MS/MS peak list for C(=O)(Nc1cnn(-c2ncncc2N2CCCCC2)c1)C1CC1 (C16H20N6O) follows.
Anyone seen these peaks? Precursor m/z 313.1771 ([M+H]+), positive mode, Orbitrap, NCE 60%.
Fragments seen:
mz,intensity,formula
41.039,88,C3H5+
69.033,999,C4H5O+
106.040,298,C5H4N3+
108.055,98,C5H6N3+
120.055,141,C6H6N3+
134.071,114,C7H8N3+
135.091,77,
152.082,144,C7H10N3O+
153.066,137,
162.077,85,C7H8N5+
162.102,221,C9H12N3+
175.098,181,
177.113,79,
189.113,112,
218.140,131,
311.161,105,
